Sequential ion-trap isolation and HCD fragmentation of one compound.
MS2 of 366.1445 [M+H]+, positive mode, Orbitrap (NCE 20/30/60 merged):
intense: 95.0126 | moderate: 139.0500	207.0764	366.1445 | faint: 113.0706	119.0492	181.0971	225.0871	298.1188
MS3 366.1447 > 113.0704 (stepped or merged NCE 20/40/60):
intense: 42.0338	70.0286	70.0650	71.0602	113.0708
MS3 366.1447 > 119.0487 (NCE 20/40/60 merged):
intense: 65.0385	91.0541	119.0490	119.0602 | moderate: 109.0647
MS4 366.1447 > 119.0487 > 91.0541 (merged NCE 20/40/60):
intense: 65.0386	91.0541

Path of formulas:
C20H20N3O4+ -(C15H11NO3)-> C5H9N2O+
- Anyone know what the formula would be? C20H19N3O4
- Putative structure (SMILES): n1oc(-c2ccc(C)cc2)cc1C(=O)N1CCN(C(=O)c2ccco2)CC1
- Which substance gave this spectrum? 1-(2-furoyl)-4-{[5-(4-methylphenyl)-3-isoxazolyl]carbonyl}piperazine
